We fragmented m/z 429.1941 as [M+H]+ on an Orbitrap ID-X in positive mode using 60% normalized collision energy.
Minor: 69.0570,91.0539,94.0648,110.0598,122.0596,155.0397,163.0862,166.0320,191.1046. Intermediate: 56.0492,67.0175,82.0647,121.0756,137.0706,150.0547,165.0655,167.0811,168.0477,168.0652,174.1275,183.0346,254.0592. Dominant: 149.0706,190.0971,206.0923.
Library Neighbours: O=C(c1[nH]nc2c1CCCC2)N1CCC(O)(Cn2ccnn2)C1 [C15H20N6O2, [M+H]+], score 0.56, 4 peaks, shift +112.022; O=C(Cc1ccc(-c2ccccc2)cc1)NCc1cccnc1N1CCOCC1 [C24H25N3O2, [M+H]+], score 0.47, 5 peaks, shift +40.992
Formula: C22H28N4O3S
Fragments: 254.0592 C10H12N3O3S+, 190.0971 C10H12N3O+, 174.1275 C12H16N+, 94.0648 C6H8N+, 91.0539 C7H7+, 82.0647 C5H8N+, 69.0570 C4H7N+, 56.0492 C3H6N+
Groups: sulfonamide; benzene ring; piperidine
Smiles: Cc1nnc(-c2c(S(=O)(=O)N3CCC(Cc4ccccc4)CC3)c(C)n(C)c2C)o1
Name: 4-benzyl-1-{[1,2,5-trimethyl-4-(5-methyl-1,3,4-oxadiazol-2-yl)-1H-pyrrol-3-yl]sulfonyl}piperidine
